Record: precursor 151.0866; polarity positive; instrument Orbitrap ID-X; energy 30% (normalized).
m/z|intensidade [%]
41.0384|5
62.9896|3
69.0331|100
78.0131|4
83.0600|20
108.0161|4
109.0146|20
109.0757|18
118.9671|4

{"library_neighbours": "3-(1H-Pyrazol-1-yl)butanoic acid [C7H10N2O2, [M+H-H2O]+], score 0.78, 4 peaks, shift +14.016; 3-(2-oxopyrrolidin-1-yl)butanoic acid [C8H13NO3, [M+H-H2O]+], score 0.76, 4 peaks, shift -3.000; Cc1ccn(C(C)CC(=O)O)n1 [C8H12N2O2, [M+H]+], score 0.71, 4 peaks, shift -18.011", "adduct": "[M+H-H2O]+", "formula": "C8H12N2O2", "precursor_ion": "C8H11N2O+", "smiles": "c1cc(C)nn1CC(C)C(=O)O"}
